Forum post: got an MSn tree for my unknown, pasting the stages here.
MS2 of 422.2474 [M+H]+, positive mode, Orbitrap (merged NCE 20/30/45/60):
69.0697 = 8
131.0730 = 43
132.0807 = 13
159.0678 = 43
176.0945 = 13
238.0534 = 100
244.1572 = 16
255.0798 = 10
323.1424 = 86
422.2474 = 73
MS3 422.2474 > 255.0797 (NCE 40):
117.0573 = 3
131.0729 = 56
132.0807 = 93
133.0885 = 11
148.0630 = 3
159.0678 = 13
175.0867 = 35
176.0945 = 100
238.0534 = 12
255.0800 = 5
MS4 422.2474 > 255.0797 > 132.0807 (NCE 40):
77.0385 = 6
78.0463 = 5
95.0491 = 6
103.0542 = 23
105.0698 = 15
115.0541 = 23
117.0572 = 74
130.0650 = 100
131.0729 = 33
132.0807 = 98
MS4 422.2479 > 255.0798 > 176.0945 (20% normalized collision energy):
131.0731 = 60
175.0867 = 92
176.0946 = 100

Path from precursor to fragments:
C22H36N3O3S+ -(C11H21N)-> C11H15N2O3S+ -(C2H5NO3S)-> C9H10N+
C22H36N3O3S+ -(C11H21N)-> C11H15N2O3S+ -(CH3O2S)-> C10H12N2O+
1. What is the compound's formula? C22H35N3O3S
2. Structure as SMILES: CC1CCN(C(CNC(=O)c2ccc3c(c2)CCCN3S(C)(=O)=O)C(C)C)CC1
